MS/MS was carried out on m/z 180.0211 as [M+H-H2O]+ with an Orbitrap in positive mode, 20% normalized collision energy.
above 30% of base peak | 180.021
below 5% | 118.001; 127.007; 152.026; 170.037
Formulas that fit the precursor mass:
C9H8ClNO2 (+0.2 ppm), C8H8NO3P (+1.1 ppm), C5H9FNO4P (-4.7 ppm); 6 CHNOPSFCl formulas within 5 ppm
Give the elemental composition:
C9H8ClNO2
Canonical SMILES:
O=C(O)c1cc2c(cc1Cl)NCC2
